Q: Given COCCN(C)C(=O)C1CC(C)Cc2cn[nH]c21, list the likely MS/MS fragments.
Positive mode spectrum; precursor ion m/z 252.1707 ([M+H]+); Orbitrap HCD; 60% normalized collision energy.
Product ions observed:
mz,intensity,formula
135.091,100,C8H11N2+
58.065,46,C3H8N+
108.080,21,C7H10N+
81.044,11,C4H5N2+
93.057,7,C6H7N+
94.065,7,C6H8N+
95.073,7,C6H9N+
107.060,5,C6H7N2+
91.054,5,
118.065,5,C8H8N+
120.068,4,C7H8N2+
90.091,4,C4H12NO+
80.049,4,C5H6N+
67.054,3,C5H7+
95.060,2,C5H7N2+
81.070,2,C6H9+
